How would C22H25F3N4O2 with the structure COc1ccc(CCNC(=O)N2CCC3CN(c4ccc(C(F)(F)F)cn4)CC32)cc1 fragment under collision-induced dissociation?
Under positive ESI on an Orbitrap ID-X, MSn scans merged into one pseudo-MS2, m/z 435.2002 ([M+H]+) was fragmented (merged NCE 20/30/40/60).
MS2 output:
67.054 = 121
79.054 = 106
80.049 = 190
81.057 = 155
94.065 = 213
96.081 = 1000
135.080 = 158
164.032 = 122
175.048 = 113
213.063 = 405
214.059 = 451
241.095 = 862
256.106 = 331
258.121 = 785
284.101 = 539
435.200 = 339
